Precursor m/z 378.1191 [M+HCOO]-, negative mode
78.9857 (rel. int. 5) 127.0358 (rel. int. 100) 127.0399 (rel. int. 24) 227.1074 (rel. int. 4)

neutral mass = 333.1210
candidate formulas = C15H21F2NO3S (-0.4 ppm), C17H19NO6 (-1.0 ppm), C16H14F3N5 (+2.3 ppm); 58 CHNOPSFCl formulas within 10 ppm
formula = C15H21F2NO3S
groups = amide, sulfone, benzene ring, aryl fluoride
smiles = CC(C)(C)N(CCS(C)(=O)=O)C(=O)Cc1ccc(F)c(F)c1
name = N-tert-butyl-2-(3,4-difluorophenyl)-N-(2-methanesulfonylethyl)acetamide
instrument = Bruker timsTOF Pro 2
collision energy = 40 eV
ccs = 183.1
